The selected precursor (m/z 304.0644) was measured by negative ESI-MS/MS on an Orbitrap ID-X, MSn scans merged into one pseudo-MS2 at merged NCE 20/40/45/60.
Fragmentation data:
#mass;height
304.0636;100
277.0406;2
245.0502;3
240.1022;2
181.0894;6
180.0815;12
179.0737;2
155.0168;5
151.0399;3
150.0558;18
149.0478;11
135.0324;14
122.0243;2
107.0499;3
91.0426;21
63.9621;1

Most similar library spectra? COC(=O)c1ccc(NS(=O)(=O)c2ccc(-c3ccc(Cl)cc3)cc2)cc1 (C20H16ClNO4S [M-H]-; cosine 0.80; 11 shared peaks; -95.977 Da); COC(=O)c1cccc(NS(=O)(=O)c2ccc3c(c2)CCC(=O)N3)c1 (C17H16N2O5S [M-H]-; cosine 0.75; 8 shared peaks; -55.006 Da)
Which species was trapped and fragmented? [M-H]-
Which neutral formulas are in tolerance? C15H15NO4S (-1.6 ppm), C8H15N7O2S2 (-3.9 ppm), C6H14F3N7S2 (+4.1 ppm); 26 CHNOPSFCl formulas within 5 ppm
What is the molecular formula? C15H15NO4S
Assigned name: MSAB
In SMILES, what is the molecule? COC(=O)c1cccc(NS(=O)(=O)c2ccc(C)cc2)c1
